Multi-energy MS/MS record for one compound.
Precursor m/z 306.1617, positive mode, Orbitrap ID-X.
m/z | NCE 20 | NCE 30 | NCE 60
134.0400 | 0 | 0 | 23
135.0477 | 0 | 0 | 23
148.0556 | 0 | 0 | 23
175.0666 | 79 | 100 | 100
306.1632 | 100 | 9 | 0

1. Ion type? [M+H]+
2. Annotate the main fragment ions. 175.0666 C10H8FN2+
3. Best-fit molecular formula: C16H20FN3O2
4. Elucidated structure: OCCC1COCCN1Cc1ccn(-c2cccc(F)c2)n1
